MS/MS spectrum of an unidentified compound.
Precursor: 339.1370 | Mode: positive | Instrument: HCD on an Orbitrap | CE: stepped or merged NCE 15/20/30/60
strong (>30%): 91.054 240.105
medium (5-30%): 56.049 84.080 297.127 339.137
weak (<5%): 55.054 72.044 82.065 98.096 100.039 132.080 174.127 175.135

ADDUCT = [M+H]+
FRAGMENTS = 240.105 C12H18NO2S+, 91.054 C7H7+, 84.080 C5H10N+
FORMULA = C16H22N2O4S
RDBE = 7
SMILES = CC(=O)NCC(=O)N1CCC(S(=O)(=O)Cc2ccccc2)CC1
